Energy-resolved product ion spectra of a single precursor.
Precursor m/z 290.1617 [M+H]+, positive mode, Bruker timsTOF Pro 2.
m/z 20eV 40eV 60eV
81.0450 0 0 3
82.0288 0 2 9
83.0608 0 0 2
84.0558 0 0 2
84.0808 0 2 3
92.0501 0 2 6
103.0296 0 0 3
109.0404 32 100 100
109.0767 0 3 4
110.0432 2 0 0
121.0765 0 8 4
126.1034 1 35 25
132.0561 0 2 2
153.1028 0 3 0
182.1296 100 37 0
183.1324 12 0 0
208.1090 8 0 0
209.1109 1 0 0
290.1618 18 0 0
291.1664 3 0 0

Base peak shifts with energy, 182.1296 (C9H16N3O+) first, then 109.0404 (C5H5N2O+) at the top of the ramp.
1. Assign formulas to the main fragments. 182.1296 C9H16N3O+; 126.1034 C6H12N3+; 109.0404 C5H5N2O+
2. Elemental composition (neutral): C14H19N5O2
3. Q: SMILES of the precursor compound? CCc1nc(C2CCCN(C(=O)c3cn[nH]c3C)C2)no1
4. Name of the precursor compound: 3-(5-ethyl-1,2,4-oxadiazol-3-yl)-1-(5-methyl-1H-pyrazole-4-carbonyl)piperidine
